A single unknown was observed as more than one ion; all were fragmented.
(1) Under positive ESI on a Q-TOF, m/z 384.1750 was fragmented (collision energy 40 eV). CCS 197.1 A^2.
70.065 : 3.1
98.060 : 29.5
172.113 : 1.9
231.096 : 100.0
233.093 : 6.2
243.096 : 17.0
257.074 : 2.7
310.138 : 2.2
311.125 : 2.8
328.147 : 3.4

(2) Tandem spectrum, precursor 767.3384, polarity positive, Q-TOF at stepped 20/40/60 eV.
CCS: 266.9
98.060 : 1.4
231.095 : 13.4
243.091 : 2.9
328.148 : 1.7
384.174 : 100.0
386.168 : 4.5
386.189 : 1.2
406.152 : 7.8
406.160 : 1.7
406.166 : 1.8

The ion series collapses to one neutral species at 383.1677 from 384.1750 as [M+H]+, 383.1656 from 767.3384 as [2M+H]+.
1. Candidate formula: C21H25N3O2S
2. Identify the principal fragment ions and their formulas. from the [M+H]+ precursor, 328.147 C18H22N3OS+; 243.096 C14H15N2S+; 231.096 C13H15N2S+; 98.060 C5H8NO+; 70.065 C4H8N+
3. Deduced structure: CCC(=O)N1CCC(C(=O)Nc2nc(-c3ccc4c(c3)CCCC4)cs2)C1
